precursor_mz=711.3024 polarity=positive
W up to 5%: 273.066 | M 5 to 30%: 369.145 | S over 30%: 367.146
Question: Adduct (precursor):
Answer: [2M+Na]+
Question: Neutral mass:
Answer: 344.1558
Question: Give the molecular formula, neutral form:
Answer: C19H24N2O2S
Question: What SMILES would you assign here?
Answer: c1ccc2c(c1)N(C(=O)CCC(=O)NC(C1CC1)C1CC1)CCS2
Question: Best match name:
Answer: N-(dicyclopropylmethyl)-4-(3,4-dihydro-2H-1,4-benzothiazin-4-yl)-4-oxobutanamide
Question: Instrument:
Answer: Bruker timsTOF Pro 2
Question: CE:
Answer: 60 eV
Question: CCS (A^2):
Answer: 268.0
